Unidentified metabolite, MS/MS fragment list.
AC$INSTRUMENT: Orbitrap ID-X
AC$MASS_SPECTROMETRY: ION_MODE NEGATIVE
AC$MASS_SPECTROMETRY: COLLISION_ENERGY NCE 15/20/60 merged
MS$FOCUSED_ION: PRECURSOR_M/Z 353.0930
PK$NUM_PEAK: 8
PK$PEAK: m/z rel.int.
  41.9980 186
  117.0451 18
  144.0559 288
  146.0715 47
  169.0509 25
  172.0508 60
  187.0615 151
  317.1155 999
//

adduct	[M+Cl]-
formula	C17H14N6O
smiles	O=C(NCc1nc2ccccc2[nH]1)c1cc(-c2ccncc2)n[nH]1
